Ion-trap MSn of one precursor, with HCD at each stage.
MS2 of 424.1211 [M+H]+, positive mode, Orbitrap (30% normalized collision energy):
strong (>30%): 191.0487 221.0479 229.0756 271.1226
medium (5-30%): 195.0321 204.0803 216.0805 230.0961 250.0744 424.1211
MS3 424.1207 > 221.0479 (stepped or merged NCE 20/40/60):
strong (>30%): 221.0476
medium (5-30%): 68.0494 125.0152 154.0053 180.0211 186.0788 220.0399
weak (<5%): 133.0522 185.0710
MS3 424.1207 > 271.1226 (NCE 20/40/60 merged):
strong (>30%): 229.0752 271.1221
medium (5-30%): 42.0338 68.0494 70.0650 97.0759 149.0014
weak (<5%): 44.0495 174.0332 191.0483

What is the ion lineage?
C18H23ClN5O3S+ -(C7H13N3O2S)-> C11H10ClN2O+
C18H23ClN5O3S+ -(C7H4ClNO)-> C11H19N4O2S+
Molecular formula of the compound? C18H22ClN5O3S
Compound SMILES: CC(C)n1cnc(S(=O)(=O)N(C)C2CN(Cc3noc4ccc(Cl)cc34)C2)c1
